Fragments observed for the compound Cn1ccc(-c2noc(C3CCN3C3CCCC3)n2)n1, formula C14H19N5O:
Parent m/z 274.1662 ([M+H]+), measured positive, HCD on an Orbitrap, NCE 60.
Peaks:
strong (>30%): 56.0493 [C3H6N+] 69.0696 [C5H9+]
medium (5-30%): 124.1118 [C8H14N+]
weak (<5%): 41.0385 [C3H5+]
